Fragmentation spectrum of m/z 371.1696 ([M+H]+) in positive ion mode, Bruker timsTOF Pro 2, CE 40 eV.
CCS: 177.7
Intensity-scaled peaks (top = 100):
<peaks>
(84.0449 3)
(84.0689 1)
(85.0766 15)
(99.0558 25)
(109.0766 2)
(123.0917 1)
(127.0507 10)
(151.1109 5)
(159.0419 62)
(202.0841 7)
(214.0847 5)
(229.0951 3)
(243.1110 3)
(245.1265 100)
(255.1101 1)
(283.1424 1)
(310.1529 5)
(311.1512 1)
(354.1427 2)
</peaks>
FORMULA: C17H21F3N4O2
GROUPS: amide; tertiary amine; urea; benzene ring; piperazine; trifluoromethyl
NAME: [1-(4-{[3-(trifluoromethyl)phenyl]methyl}piperazine-1-carbonyl)cyclopropyl]urea
SMILES: C(N)(=O)NC1(C(=O)N2CCN(Cc3cccc(C(F)(F)F)c3)CC2)CC1
